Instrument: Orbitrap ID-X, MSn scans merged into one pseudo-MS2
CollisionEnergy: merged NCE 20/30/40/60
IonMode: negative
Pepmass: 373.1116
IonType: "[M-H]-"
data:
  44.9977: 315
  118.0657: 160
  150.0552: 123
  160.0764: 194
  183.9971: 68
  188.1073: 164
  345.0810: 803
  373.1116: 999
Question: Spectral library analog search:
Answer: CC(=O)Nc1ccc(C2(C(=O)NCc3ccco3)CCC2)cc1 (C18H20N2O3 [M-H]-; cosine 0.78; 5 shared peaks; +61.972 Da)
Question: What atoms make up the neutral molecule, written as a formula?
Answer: C20H20ClFN2O2
Question: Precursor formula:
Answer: C20H19ClFN2O2-
Question: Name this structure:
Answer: N-[(3-CHLORO-4-FLUOROPHENYL)METHYL]-1-(4-ACETAMIDOPHENYL)CYCLOBUTANE-1-CARBOXAMIDE
Question: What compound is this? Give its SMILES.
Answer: CC(=O)Nc1ccc(C2(C(=O)NCc3ccc(F)c(Cl)c3)CCC2)cc1
